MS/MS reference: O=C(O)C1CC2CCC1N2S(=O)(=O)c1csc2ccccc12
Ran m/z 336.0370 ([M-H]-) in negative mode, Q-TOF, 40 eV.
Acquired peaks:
strong (>30%): 94.066 133.012 147.028 174.038 187.046 200.054 211.985 238.000
medium (5-30%): 146.020 163.023 172.023 196.974 228.085 244.081 292.046 336.036
